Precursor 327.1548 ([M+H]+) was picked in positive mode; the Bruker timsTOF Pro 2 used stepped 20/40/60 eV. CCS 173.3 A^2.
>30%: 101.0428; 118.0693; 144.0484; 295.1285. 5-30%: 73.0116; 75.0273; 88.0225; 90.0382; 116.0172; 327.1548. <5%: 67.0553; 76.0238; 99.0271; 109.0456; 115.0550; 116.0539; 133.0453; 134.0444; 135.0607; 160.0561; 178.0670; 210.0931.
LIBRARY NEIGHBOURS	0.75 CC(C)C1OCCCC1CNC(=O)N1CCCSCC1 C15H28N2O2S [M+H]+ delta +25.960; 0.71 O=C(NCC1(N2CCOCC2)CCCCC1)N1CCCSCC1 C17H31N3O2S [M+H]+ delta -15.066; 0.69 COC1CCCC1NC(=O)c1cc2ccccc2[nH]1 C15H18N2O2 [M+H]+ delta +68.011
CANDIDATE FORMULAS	C17H27O2PS (+1.8 ppm), C10H23ClN6O4 (+1.8 ppm), C16H23FN2O2S (+3.4 ppm), C18H21F3O2 (-5.6 ppm); 44 CHNOPSFCl formulas within 10 ppm
FORMULA	C16H23FN2O2S
NEUTRAL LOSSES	CH4O (methanol) to 295.1285
SMILES	COC(c1ccccc1F)C(C)NC(=O)N1CCCSCC1
